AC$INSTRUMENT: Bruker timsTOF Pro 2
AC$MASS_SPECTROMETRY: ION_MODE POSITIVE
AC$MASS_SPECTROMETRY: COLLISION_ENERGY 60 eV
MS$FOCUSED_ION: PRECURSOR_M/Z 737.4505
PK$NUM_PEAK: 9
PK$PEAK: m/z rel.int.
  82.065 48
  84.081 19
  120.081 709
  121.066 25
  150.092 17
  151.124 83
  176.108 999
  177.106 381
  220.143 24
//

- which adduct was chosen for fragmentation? [2M+H]+
- MolecularFormula: C21H28N4O2
- Rings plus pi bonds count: 10
- Contained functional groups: amide; urea; benzene ring; piperidine
- Candidate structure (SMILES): CCC(=O)Nc1ccc(C(C)NC(=O)N2CCC(n3cccc3)CC2)cc1
